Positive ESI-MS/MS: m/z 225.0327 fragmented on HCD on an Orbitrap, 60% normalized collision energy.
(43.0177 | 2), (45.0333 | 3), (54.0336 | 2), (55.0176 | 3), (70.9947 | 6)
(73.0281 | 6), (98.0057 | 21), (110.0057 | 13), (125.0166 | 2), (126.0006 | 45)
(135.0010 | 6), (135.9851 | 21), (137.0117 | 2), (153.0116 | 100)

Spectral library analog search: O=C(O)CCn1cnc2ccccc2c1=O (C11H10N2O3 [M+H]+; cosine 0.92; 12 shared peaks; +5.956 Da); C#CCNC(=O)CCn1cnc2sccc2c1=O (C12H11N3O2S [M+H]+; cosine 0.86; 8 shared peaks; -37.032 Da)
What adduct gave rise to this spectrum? [M+H]+
Write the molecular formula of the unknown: C9H8N2O3S
Assign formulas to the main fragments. 153.0116 C6H5N2OS+; 135.9851 C6H2NOS+; 135.0010 C6H3N2S+; 73.0281 C3H5O2+; 45.0333 C2H5O+
Structure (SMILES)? O=C(O)CCn1cnc2ccsc2c1=O
